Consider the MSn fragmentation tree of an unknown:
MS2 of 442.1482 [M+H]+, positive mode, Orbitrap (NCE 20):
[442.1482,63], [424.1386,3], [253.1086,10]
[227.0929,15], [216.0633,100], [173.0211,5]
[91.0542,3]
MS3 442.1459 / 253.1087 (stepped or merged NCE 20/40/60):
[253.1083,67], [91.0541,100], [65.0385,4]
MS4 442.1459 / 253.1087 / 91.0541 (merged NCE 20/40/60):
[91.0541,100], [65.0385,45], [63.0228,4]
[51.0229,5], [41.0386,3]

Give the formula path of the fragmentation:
C22H19F3N5O2+, minus C8H6F3NO gives C14H13N4O+, minus C7H6N4O gives C7H7+
1. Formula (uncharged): C22H18F3N5O2
2. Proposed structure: c1ccccc1Cn1cnc2c(cnn2CCNC(=O)c2ccccc2C(F)(F)F)c1=O
